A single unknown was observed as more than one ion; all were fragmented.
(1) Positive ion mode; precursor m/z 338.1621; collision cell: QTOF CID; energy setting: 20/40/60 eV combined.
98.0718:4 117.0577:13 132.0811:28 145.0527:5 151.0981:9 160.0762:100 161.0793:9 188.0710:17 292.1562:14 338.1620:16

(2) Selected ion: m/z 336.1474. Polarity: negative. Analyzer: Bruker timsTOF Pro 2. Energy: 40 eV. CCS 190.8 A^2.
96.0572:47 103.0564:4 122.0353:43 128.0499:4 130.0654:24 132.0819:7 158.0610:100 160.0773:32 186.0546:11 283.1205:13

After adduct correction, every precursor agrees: 337.1548 from 338.1621 as [M+H]+, 337.1547 from 336.1474 as [M-H]-.
{"formula": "C18H19N5O2", "fragments": "from the [M-H]- precursor, 160.0773 C10H10NO-; 158.0610 C10H8NO-; 130.0654 C9H8N-; 122.0353 C5H4N3O-; 96.0572 C4H6N3-", "smiles": "Cc1cc(NC(=O)C2CC(=O)N(C)c3ccccc32)nn1CCC#N", "name": "N-[1-(2-cyanoethyl)-5-methyl-1H-pyrazol-3-yl]-1-methyl-2-oxo-1,2,3,4-tetrahydroquinoline-4-carboxamide"}
